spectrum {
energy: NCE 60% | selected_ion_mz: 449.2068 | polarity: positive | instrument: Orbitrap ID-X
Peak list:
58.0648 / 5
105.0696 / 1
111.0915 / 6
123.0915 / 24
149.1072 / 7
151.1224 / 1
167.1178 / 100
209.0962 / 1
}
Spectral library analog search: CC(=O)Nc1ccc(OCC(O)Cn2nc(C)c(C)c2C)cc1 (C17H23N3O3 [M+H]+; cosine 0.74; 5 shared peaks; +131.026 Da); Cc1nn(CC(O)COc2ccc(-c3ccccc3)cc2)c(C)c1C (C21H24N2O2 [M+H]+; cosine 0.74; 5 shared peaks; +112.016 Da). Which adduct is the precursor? [M+H]+. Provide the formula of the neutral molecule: C26H28N2O5. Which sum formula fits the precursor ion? C26H29N2O5+. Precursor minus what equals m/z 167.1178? C17H14O4. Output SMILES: Cc1cc(C)cc(Oc2coc3cc(OCC(O)Cn4nc(C)c(C)c4C)ccc3c2=O)c1.
